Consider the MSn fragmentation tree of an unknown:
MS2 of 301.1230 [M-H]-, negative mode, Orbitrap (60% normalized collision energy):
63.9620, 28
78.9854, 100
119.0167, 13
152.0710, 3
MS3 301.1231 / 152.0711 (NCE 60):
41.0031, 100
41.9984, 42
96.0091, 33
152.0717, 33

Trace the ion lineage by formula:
C13H21N2O4S-, minus C5H11NO2S gives C8H10NO2-
Formula: C13H22N2O4S
Smiles: O=C(NCC1(S(C)(=O)=O)CC1)C1CCCCN1C(C)=O
